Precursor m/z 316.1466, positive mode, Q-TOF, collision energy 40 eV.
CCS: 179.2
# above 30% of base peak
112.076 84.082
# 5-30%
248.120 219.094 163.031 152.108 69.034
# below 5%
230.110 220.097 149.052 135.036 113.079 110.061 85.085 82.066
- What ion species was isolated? [M+H]+
- Exact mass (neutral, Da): 315.1383
- Determine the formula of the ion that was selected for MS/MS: C17H19FN3O2+
- Key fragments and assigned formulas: 248.120 C13H15FN3O+; 230.110 C13H13FN3+; 219.094 C12H12FN2O+; 163.031 C8H4FN2O+; 112.076 C6H10NO+; 84.082 C5H10N+; 69.034 C4H5O+
- Which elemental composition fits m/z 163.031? C8H4FN2O+
- Which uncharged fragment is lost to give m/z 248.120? C4H4O
- Substructure-indicative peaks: 84.082 = tetrahydropyridinium (piperidine type)
- Best-fit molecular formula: C17H18FN3O2
- Hydrogen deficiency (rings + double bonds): 10
- What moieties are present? amide, nitrile, benzene ring, piperidine, aryl fluoride
- Enter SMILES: N#Cc1cc(NC(=O)C2CCCN(C(=O)C3CC3)C2)ccc1F
- Identify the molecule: N-(3-cyano-4-fluorophenyl)-1-cyclopropanecarbonylpiperidine-3-carboxamide
